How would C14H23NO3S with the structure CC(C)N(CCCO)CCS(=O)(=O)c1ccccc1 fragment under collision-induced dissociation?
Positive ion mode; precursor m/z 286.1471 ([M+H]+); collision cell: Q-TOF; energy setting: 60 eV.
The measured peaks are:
- >30%: 102.092, 77.039
- 5-30%: 125.006, 97.012, 94.042, 91.055, 86.097, 84.081, 78.985, 70.065
- <5%: 157.032, 141.001, 82.066, 78.047
